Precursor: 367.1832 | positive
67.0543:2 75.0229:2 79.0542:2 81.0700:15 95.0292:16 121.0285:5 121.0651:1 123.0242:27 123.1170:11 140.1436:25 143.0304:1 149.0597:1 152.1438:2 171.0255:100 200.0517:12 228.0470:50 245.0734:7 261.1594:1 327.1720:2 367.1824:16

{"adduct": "[M+H-H2O]+", "neutral_mass": "384.1861", "formula": "C19H26F2N2O4", "fragments": "228.0470 C10H8F2NO3+; 171.0255 C8H5F2O2+; 123.0242 C7H4FO+", "groups": "amide; alcohol; benzene ring", "smiles": "CC(O)(CNC(=O)CNC(=O)c1ccccc1OC(F)F)C1CCCCC1", "instrument": "Bruker timsTOF Pro 2", "collision_energy": "stepped 20/40/60 eV", "ccs": "186.2"}
